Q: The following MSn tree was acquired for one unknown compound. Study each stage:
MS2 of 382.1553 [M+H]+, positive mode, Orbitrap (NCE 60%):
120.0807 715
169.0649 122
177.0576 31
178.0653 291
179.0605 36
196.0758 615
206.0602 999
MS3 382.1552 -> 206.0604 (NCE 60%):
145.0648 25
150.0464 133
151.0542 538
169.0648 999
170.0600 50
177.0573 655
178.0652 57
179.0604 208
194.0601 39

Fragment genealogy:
C24H20N3O2+ -(C10H12N2O)-> C14H8NO+
{"formula": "C24H19N3O2", "smiles": "c1cccc(C#N)c1-c1ccccc1C(=O)NCC(=O)N1CCc2ccccc21"}
